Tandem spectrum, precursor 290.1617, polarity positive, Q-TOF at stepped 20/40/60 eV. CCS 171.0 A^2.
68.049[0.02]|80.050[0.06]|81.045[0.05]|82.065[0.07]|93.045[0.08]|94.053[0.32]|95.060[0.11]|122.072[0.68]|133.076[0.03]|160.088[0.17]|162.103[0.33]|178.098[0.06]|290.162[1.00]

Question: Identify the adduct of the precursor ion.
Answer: [M+H]+
Question: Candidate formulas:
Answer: C14H19N5O2 (+1.9 ppm), C11H20FN5O3 (-2.1 ppm), C13H24ClN3O2 (-4.4 ppm), C13H23NO6 (+6.5 ppm); 12 CHNOPSFCl formulas within 10 ppm
Question: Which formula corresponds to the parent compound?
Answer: C14H19N5O2
Question: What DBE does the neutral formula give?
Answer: 8
Question: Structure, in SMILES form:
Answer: CCn1cc(OC2CN(Cc3ncccn3)CC2O)cn1
